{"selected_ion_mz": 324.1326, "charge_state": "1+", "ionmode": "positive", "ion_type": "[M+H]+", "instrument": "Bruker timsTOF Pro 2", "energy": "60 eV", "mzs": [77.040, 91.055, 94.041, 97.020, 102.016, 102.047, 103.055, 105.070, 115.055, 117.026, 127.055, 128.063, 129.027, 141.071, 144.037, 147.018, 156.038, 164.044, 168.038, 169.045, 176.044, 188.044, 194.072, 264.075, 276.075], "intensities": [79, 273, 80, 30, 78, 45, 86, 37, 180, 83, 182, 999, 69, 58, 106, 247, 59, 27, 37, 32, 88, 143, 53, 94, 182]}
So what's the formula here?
C16H16F3N3O
What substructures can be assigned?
aniline nitrogen, benzene ring, morpholine, pyrimidine, trifluoromethyl
Compound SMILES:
FC(F)(F)c1ccnc(N2CC(C)OC(c3ccccc3)C2)n1
Compound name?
2-methyl-6-phenyl-4-[4-(trifluoromethyl)pyrimidin-2-yl]morpholine
